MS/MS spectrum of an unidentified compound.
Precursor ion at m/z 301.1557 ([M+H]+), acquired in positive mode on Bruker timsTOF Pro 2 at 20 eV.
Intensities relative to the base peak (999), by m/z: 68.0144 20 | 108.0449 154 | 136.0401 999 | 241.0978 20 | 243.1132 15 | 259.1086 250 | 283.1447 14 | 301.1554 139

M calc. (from [M+H]+): 301.1557 - 1.0073 = 300.1484 Da
Searched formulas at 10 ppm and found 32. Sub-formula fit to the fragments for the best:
C10H20N8OS +1.2 ppm, 99%
C17H20N2O3 +3.4 ppm, 99%
C12H21ClN6O +6.3 ppm, 99%
C11H21N6O2P +6.9 ppm, 99%
Equal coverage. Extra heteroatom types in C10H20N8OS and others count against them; C17H20N2O3 stands (+3.4 ppm, RDBE 9).
Consistent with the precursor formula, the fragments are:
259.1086 C14H15N2O3+, loss of propene (C3H6)
136.0401 C7H6NO2+, loss of C10H15NO
108.0449 C6H6NO+, loss of C11H15NO2
Substructure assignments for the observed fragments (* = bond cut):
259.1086 *c1nocc1C(=O)Nc1cc(C(C)C)c(O)cc1C
136.0401 *C(=O)c1conc1C1CC1
108.0449 *c1conc1C1CC1
Compound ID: 3-cyclopropyl-N-[4-hydroxy-2-methyl-5-(propan-2-yl)phenyl]-1,2-oxazole-4-carboxamide; molecular formula C17H20N2O3; SMILES Cc1cc(O)c(C(C)C)cc1NC(=O)c1conc1C1CC1
